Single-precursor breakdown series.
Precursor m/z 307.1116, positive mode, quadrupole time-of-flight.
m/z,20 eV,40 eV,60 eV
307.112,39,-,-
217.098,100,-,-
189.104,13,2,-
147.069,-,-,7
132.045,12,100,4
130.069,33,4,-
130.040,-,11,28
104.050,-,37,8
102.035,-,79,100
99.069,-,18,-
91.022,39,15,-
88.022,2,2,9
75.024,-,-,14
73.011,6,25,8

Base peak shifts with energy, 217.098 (C12H13N2O2+) first, then 102.035 (C7H4N+) at the top of the ramp.
Precursor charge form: [M+H]+
Major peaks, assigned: 217.098 C12H13N2O2+; 189.104 C11H13N2O+; 132.045 C8H6NO+; 130.069 C6H12NS+; 104.050 C7H6N+; 102.035 C7H4N+; 99.069 C5H9NO+; 91.022 C3H7OS+
Composition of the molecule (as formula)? C15H18N2O3S
Canonical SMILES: CC1CN(C(=O)COc2ccc(C#N)cc2)CC(C)S1=O
